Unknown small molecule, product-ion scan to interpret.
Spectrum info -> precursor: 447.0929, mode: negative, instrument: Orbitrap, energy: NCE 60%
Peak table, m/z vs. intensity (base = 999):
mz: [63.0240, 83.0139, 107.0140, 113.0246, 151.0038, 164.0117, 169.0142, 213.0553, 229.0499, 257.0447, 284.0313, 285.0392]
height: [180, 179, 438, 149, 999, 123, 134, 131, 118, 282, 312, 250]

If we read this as [M-H]-, the neutral should be 447.0929 + 1.0073 = 448.1002 Da.
There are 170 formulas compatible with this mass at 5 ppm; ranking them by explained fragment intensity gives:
C17H24F4O5S2 +0.1 ppm, 100%
C15H13FN10O6 -0.4 ppm, 100%
C21H20O11 -0.9 ppm, 100%
Result: C21H20O11 (-0.9 ppm, RDBE 12). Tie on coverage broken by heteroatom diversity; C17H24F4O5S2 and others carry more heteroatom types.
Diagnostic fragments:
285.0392 C15H9O6-, loss of an anhydrohexose (C6H10O5)
284.0313 C15H8O6-, loss of C6H11O5
257.0447 C14H9O5-, loss of C7H10O6
151.0038 C7H3O4-, loss of C14H16O7; flavonoid A-ring RDA ion (1,3A-)
107.0140 C6H3O2-, loss of C15H16O9
Biosynthesis-based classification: Shikimates and Phenylpropanoids; Flavonoids; Flavonols
Organisms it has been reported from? Camellia sinensis, Phaseolus vulgaris, among others
Output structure O=c1c(OC2OC(CO)C(O)C(O)C2O)c(-c2ccc(O)cc2)oc2cc(O)cc(O)c12, formula C21H20O11.
FYI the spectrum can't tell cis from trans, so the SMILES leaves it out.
